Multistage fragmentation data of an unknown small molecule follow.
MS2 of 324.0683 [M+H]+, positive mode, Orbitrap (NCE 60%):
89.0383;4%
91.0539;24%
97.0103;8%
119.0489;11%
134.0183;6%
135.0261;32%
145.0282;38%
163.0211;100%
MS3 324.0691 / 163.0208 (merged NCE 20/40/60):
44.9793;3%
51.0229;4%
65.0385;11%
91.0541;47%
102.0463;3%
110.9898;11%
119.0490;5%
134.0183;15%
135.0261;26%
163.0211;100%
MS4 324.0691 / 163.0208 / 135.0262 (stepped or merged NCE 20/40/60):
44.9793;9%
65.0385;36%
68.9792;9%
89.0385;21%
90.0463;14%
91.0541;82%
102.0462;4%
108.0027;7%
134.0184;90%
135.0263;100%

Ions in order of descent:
C18H14NO3S+, minus C9H7NO2 gives C9H7OS+, minus CO gives C8H7S+
Formula	C18H13NO3S
Smiles	O=C(NCc1cc(-c2ccco2)cs1)c1cc2ccccc2o1
